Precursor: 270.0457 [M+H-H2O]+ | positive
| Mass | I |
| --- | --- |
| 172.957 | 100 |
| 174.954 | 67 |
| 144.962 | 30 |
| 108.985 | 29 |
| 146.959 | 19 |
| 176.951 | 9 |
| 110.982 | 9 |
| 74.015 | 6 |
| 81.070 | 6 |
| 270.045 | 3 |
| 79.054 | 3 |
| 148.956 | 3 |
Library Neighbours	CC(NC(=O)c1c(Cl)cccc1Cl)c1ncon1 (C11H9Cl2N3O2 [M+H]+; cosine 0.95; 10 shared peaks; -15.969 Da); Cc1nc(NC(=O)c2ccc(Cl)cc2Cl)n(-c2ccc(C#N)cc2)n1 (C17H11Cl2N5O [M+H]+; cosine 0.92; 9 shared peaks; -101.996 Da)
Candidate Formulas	C10H14N3O3PS (-1.3 ppm), C9H8ClF2N7 (-2.7 ppm), C13H15Cl2NO2 (+3.5 ppm); 47 CHNOPSFCl formulas within 10 ppm
Formula	C13H15Cl2NO2
Fragments	172.957 C7H3Cl2O+; 144.962 C6H3Cl2+; 108.985 C6H2Cl+
Smiles	c1ccc(Cl)c(C(=O)NCC(C)(O)C2CC2)c1Cl
Name	2,6-dichloro-N-(2-cyclopropyl-2-hydroxypropyl)benzamide
Instrument	Bruker timsTOF Pro 2
Collision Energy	stepped 20/40/60 eV
Ccs	152.2
